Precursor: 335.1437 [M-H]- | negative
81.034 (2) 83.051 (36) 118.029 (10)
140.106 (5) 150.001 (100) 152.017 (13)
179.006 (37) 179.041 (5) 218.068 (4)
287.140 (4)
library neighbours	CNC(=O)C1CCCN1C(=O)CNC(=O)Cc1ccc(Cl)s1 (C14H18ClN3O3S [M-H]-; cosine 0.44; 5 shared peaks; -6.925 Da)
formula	C17H24N2O3S
groups	urea; benzene ring; morpholine
smiles	CS(=O)c1ccc(CNC(=O)N2CCOC3(CCCC3)C2)cc1
instrument	Bruker timsTOF Pro 2
collision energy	40 eV
ccs	187.8
